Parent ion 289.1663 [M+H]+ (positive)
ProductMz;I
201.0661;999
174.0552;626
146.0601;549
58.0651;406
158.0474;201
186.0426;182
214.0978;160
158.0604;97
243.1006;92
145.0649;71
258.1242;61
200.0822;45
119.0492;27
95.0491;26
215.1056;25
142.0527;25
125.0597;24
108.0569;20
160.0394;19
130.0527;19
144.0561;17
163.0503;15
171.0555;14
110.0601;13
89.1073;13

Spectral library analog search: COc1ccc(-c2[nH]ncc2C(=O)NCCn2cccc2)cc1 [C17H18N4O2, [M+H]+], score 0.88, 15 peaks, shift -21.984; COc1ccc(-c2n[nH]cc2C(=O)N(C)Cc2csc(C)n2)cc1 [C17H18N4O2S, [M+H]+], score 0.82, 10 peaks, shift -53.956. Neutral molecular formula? C15H20N4O2. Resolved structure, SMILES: CNCCN(C)C(=O)c1cn[nH]c1-c1ccc(OC)cc1. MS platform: Orbitrap ID-X. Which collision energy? NCE 60%.
